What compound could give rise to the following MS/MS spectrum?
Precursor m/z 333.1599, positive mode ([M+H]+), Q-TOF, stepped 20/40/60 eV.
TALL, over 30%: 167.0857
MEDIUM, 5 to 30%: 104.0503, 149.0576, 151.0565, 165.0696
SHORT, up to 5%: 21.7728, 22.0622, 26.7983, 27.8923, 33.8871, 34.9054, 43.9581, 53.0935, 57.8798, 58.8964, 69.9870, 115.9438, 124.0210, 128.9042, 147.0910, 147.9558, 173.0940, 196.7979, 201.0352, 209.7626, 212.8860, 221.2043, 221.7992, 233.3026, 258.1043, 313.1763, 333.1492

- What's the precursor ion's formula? C21H21N2O2+
- What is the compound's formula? C21H20N2O2
- Functional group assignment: amide, benzene ring, pyridine
- Structure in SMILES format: c1(C(OCC(=O)Nc2cccc(C)n2)c2ccccc2)ccccc1
